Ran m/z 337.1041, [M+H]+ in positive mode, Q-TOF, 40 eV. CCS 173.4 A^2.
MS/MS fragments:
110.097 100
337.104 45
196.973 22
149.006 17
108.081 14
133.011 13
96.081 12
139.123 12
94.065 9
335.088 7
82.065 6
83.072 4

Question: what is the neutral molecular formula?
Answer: C16H20N2O2S2
Question: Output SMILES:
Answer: CN1CCC2CN(S(=O)(=O)c3csc4ccccc34)CC2C1
